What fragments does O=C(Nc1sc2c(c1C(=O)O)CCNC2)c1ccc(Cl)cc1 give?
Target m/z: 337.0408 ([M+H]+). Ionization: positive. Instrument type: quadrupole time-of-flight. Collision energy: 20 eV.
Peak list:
138.995: 18, 152.016: 13, 181.041: 8, 308.014: 100, 337.041: 7
